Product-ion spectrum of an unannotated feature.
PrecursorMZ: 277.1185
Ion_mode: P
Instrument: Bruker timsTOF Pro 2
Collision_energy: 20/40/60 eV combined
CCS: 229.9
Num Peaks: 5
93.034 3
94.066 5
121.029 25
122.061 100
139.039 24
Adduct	[M+H]+
Neutral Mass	276.1110
Precursor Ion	C14H17N2O4+
Fragments	139.039 C7H7O3+, 122.061 C7H8NO+, 121.029 C7H5O2+, 94.066 C6H8N+, 93.034 C6H5O+
Formula	C14H16N2O4
Rdbe	8
Groups	carboxylic acid; amide; furan
Smiles	Cc1oc(CNC(=O)c2ccc(C)n2C)cc1C(=O)O
